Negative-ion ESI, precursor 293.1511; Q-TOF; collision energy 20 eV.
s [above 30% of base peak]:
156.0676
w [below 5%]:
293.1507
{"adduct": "[M-H]-", "formula": "C15H22N2O4", "smiles": "O=C(NC1CC2(CCC2)C1)N1CC2COCC2(C(=O)O)C1"}
